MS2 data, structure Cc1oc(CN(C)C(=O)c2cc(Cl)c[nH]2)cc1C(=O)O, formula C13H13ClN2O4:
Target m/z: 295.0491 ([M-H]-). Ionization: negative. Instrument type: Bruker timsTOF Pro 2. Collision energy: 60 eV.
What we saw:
99.996:100 "C4H3ClN-" | 98.988:54 "C4H2ClN-" |
126.983:27 "C5H2ClNO-" | 181.987:17 |
108.047:16 "C6H6NO-" | 124.077:14 "C7H10NO-" |
124.990:14 "C5H2ClN2-" | 157.016:12 "C6H6ClN2O-"
